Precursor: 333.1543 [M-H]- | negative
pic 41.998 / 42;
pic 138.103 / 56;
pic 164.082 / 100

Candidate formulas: C14H21F3N4O2 (-0.3 ppm), C15H25F2N2O2P (-1.8 ppm), C11H22F4N4O3 (-3.7 ppm); 18 CHNOPSFCl formulas within 5 ppm. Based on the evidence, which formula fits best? C14H21F3N4O2. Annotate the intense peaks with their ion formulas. 164.082 C8H10N3O-; 138.103 C7H12N3-; 41.998 CNO-. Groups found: alcohol, urea, piperidine, pyrazole, trifluoromethyl. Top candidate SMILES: Cc1cc(CC(C)NC(=O)N2CCC(O)(C(F)(F)F)CC2)n[nH]1. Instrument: Orbitrap ID-X. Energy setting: 30% (normalized).
